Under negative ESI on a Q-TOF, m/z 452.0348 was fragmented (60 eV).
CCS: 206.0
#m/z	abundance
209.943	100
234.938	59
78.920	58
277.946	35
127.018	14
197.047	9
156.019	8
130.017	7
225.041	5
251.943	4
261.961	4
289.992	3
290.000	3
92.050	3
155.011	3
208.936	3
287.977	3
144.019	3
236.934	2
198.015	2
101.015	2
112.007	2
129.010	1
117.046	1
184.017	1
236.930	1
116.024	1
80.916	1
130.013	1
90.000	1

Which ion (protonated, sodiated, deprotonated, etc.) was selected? [M-H]-
What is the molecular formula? C20H16BrN5O3
Which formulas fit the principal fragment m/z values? 225.041 C11H5N4O2-, 197.047 C10H5N4O-, 127.018 C9H3O-, 78.920 Br-
Give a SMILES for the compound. C1C(c2noc(-c3cc(Br)cc4[nH]c(=O)[nH]c34)n2)CCC(=O)N1c1ccccc1
